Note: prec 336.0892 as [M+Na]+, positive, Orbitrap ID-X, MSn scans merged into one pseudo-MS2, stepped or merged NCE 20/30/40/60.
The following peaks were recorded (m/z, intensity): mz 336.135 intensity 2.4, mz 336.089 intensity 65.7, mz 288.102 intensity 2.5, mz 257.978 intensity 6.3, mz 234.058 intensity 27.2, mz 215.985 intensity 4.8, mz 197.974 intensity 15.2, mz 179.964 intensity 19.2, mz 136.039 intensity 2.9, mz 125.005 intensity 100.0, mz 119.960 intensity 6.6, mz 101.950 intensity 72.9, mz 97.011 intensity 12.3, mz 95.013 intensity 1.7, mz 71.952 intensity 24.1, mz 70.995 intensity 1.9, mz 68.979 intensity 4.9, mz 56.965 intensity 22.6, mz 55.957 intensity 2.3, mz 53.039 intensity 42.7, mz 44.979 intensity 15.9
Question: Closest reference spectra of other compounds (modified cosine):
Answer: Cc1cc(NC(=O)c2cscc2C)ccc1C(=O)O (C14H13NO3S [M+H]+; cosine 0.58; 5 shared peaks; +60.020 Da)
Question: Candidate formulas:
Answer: C7H17ClFN9S (-0.1 ppm), C15H15N5OS (+0.8 ppm), C10H10F3N9 (-3.7 ppm); 22 CHNOPSFCl formulas within 5 ppm
Question: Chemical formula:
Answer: C15H15N5OS
Question: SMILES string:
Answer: O=C(Cc1ccsc1)NCCn1ccc(-c2cnccn2)n1
